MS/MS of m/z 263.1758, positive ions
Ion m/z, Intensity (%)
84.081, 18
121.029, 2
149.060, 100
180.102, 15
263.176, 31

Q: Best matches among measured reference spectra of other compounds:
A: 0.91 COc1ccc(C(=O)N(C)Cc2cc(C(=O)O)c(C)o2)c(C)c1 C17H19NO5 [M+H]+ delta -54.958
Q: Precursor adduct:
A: [M+H]+
Q: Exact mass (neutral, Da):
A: 262.1681
Q: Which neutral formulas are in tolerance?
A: C15H22N2O2 (+1.5 ppm), C12H23FN2O3 (-2.9 ppm), C10H23ClN6 (+4.8 ppm); 5 CHNOPSFCl formulas within 5 ppm
Q: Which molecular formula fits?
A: C15H22N2O2
Q: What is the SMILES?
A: CCOc1ccc(C(=O)N(C)C2CCNCC2)cc1
Q: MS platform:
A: Orbitrap ID-X
Q: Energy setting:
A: NCE 20
